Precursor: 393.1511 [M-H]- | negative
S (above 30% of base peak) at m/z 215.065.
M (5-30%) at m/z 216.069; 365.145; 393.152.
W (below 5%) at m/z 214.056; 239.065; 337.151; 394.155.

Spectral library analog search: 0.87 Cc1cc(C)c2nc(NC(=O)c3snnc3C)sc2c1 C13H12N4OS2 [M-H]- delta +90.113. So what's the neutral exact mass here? 394.1576. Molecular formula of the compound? C20H22N6OS. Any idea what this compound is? N-[4-(2,3-dihydro-1H-inden-5-yl)-1,3-thiazol-2-yl]-1-(piperidin-4-yl)-1H-1,2,3-triazole-4-carboxamide. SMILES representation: C1(n2cc(C(=O)Nc3nc(-c4ccc5c(c4)CCC5)cs3)nn2)CCNCC1. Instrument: Bruker timsTOF Pro 2. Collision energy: 20 eV. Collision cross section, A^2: 215.9.
